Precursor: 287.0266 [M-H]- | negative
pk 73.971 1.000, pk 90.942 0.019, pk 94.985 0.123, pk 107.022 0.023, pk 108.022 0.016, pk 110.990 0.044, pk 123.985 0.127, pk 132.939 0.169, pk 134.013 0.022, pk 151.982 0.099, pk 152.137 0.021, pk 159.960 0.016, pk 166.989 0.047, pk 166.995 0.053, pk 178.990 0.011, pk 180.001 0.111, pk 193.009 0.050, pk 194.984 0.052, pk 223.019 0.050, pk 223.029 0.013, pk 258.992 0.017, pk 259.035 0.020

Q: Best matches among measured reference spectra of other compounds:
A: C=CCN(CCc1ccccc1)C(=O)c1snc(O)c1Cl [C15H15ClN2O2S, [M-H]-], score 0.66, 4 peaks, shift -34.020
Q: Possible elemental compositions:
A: C11H13ClN2O3S (+1.2 ppm), C7H13ClN2O8 (-7.5 ppm), C12H11F2O4P (-8.4 ppm); 59 CHNOPSFCl formulas within 10 ppm
Q: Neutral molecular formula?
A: C11H13ClN2O3S
Q: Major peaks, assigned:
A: 223.019 C9H7N2O3S-; 180.001 C7H4N2O2S-; 151.982 C6H2NO2S-; 132.939 C3ClNOS-
Q: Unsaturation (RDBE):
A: 6
Q: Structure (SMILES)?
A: O=C(c1snc(O)c1Cl)N1CCOCC12CCC2
Q: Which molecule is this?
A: 4-chloro-5-{8-oxa-5-azaspiro[3.5]nonane-5-carbonyl}-1,2-thiazol-3-ol
Q: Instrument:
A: Bruker timsTOF Pro 2
Q: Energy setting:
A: 60 eV
Q: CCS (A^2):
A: 163.6
